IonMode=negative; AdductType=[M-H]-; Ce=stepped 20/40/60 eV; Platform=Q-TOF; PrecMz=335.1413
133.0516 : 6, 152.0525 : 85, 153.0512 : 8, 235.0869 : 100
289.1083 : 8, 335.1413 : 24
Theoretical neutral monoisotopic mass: 336.1485
Which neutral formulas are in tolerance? C17H21FN2O4 (+0.1 ppm), C7H23Cl2FN10 (+5.2 ppm), C13H25FN4OS2 (+9.5 ppm); 52 CHNOPSFCl formulas within 10 ppm
What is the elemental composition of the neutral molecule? C17H21FN2O4
Which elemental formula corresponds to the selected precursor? C17H20FN2O4-
Equivalents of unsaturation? 8
Compound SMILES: CCOC(=O)CCN(C(=O)c1cc(NC(C)=O)ccc1F)C1CC1
